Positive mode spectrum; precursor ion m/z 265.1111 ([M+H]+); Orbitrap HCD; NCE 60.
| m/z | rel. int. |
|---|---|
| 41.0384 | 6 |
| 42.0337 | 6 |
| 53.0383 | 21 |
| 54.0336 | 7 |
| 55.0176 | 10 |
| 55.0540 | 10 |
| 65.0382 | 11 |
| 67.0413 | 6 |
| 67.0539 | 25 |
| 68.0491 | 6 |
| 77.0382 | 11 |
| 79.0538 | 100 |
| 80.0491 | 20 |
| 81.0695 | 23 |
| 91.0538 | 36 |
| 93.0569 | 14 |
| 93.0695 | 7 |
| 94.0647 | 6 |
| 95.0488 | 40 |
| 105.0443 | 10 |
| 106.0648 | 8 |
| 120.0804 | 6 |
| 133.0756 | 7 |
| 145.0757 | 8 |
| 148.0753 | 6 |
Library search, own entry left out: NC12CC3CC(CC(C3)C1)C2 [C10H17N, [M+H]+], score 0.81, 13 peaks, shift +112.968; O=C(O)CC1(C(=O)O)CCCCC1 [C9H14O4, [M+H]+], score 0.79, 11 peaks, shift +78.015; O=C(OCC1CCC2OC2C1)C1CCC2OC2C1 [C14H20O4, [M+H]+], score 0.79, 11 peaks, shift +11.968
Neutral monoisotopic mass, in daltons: 264.1045
Which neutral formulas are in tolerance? C10H18FN2O3P (-0.3 ppm), C9H14F2N4O3 (+1.6 ppm), C7H16F4N4S (+2.4 ppm), C12H16N4OS (-2.5 ppm), C11H20O5S (+2.6 ppm); 11 CHNOPSFCl formulas within 5 ppm
From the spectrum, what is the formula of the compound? C12H16N4OS
What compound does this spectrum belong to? 3-({4-[(methylsulfanyl)methyl]-1H-1,2,3-triazol-1-yl}methyl)-4,5,6,7-tetrahydro-1,2-benzoxazole
Inferred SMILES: CSCc1cn(Cc2noc3c2CCCC3)nn1
